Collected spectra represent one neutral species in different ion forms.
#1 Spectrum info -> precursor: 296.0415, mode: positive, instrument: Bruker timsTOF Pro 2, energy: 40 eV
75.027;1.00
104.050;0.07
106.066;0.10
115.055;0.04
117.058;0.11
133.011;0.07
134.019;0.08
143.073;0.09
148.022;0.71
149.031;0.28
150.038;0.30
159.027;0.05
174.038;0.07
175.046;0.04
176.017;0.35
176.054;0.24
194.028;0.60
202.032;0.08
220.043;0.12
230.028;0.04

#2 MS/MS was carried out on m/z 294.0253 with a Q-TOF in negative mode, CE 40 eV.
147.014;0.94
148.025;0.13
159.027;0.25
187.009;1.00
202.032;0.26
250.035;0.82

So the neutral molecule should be 295.0342 from 296.0415 as [M+H]+; 295.0326 from 294.0253 as [M-H]-.
- Identify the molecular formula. C13H13NO3S2
- Assign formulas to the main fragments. from the [M-H]- precursor, 250.035 C12H12NOS2-, 202.032 C11H8NOS-, 187.009 C10H5NOS-
- Compound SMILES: c1c(C(=O)O)sc2ccc(NC(=O)C(C)SC)cc12
